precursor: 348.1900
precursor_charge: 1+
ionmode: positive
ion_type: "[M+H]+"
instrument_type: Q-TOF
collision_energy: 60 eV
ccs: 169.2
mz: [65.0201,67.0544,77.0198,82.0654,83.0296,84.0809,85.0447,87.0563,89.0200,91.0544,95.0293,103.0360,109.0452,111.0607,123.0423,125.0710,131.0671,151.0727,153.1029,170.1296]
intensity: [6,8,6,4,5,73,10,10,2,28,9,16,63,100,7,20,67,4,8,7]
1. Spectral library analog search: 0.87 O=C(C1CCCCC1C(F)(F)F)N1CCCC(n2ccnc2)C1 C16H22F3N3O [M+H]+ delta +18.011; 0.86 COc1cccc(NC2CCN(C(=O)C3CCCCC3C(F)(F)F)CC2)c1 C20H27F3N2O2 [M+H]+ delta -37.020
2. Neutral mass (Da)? 347.1821
3. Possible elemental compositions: C16H24F3N3O2 (+1.9 ppm), C16H27F2N3OS (-4.5 ppm), C22H22FN3 (+8.5 ppm); 37 CHNOPSFCl formulas within 10 ppm
4. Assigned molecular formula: C16H24F3N3O2
5. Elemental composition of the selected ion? C16H25F3N3O2+
6. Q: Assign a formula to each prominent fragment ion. 131.0671 C7H9F2+, 111.0607 C7H8F+, 84.0809 C5H10N+
7. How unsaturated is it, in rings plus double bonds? 5
8. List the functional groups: amide, urea, piperidine, trifluoromethyl
9. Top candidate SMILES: O=C(C1CCCCC1C(F)(F)F)N1CCC(N2CCNC2=O)CC1
